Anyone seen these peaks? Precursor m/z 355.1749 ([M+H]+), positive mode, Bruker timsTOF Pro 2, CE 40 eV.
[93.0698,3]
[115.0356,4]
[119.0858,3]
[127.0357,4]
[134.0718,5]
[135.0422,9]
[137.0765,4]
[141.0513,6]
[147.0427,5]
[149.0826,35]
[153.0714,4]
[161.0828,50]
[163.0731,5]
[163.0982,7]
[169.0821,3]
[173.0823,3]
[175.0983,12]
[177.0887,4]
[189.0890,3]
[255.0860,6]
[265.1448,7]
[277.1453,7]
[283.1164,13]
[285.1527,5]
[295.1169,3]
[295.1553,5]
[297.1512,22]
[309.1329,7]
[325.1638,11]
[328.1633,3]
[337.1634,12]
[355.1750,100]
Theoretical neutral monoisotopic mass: 354.1667
Possible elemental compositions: C17H21F3N4O (+2.5 ppm), C16H26ClF3N2O (-2.7 ppm), C10H24FN8O3P (-4.7 ppm), C13H28FN4O2PS (+6.1 ppm), C16H25F3O5 (+6.3 ppm); 51 CHNOPSFCl formulas within 10 ppm
Write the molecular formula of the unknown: C17H21F3N4O
Label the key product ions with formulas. 337.1634 C17H20F3N4+; 325.1638 C16H20F3N4+; 309.1329 C15H16F3N4+; 297.1512 C17H18FN4+; 283.1164 C13H14F3N4+; 175.0983 C9H11N4+; 149.0826 C7H9N4+; 135.0422 C6H6F3+
Which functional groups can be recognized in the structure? nitrile, piperidine, trifluoromethyl
Give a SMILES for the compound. N1(c2nnc(C)c(C)c2C#N)CCC(C(F)(F)F)C2(CCOCC2)C1
